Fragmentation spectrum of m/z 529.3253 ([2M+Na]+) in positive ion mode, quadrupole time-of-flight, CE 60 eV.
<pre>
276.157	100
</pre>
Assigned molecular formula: C14H23NO3.
